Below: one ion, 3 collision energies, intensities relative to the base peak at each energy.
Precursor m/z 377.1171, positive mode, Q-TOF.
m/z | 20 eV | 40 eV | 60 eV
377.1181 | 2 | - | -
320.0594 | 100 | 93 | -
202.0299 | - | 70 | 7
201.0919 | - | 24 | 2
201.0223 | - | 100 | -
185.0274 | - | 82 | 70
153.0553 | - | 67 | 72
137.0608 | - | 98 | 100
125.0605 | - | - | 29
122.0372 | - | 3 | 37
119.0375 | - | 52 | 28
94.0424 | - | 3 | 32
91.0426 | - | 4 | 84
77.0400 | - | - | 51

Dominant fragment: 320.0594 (C15H14NO5S+) at low energy, 137.0608 (C8H9O2+) at high energy.
What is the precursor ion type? [M+H]+. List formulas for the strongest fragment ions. 320.0594 C15H14NO5S+; 201.0223 C8H9O4S+; 185.0274 C8H9O3S+; 137.0608 C8H9O2+; 125.0605 C7H9O2+; 122.0372 C7H6O2+; 119.0375 C7H5NO+; 94.0424 C6H6O+. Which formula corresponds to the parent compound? C18H20N2O5S. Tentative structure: COc1ccc(S(=O)(=O)Nc2cccc(C(=O)NC3CC3)c2)cc1OC.
